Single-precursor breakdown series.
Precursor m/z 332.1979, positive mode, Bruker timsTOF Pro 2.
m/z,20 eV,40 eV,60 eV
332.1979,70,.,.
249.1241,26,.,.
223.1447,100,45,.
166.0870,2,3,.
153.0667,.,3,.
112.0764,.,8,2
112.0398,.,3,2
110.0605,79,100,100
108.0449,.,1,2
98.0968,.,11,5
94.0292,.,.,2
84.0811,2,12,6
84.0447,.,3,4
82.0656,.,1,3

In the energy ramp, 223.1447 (C12H19N2O2+) starts as the base peak and 110.0605 (C6H8NO+) ends as it.
ADDUCT: [M+H]+
FRAGMENTS: 249.1241 C13H17N2O3+; 223.1447 C12H19N2O2+; 110.0605 C6H8NO+; 98.0968 C6H12N+; 84.0811 C5H10N+
FORMULA: C18H25N3O3
NAME: 1-ethyl-4-{4-[(3-methylpyridin-4-yl)oxy]piperidine-1-carbonyl}pyrrolidin-2-one
SMILES: CCN1CC(C(=O)N2CCC(Oc3ccncc3C)CC2)CC1=O
